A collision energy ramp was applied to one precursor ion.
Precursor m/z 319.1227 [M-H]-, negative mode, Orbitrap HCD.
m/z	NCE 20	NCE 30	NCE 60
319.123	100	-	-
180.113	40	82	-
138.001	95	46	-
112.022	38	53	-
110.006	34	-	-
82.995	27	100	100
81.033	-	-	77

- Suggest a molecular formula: C15H20N4O2S
- Report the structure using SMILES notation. O=C(NCc1cccs1)Nc1cnn(CC2CCCCO2)c1
